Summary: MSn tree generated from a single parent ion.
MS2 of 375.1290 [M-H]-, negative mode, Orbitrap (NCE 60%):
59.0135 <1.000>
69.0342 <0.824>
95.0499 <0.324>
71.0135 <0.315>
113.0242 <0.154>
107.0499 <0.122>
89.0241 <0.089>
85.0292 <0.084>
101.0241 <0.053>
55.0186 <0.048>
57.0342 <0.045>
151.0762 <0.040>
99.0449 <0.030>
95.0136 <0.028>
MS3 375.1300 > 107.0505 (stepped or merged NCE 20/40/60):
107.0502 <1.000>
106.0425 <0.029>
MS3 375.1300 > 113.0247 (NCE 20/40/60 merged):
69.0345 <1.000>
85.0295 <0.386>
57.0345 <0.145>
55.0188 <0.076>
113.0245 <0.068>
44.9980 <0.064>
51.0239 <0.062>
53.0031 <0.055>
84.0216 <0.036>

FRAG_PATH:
C16H23O10- -(C9H16O9)-> C7H7O-
C16H23O10- -(C11H18O7)-> C5H5O3-
Formula	C16H24O10
Class	Prenol lipids / Terpene glycosides
Name	Loganic acid
Smiles	CC1C(O)CC2C(C(=O)O)=COC(OC3OC(CO)C(O)C(O)C3O)C21
